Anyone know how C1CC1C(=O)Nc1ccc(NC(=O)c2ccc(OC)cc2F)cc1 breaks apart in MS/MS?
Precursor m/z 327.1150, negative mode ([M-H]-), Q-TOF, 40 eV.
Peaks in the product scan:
95.0295/5[C6H4F-]  105.0340/49[C7H5O-]  110.0174/3[C6H3FO-]  118.0340/2  125.0406/31[C7H6FO-]  133.0381/12  133.0460/3  201.0670/100[C11H9N2O2-]  292.0842/3[C17H12N2O3-]
Collision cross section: 187.6
